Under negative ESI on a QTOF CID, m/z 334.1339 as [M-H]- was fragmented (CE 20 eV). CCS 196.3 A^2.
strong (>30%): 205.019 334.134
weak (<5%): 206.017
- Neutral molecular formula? C15H21N5O2S
- Interpreted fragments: 205.019 C8H5N4OS-
- Predicted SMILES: CCCC1CN(C(=O)NCc2nc(-c3cccs3)n[nH]2)CCO1
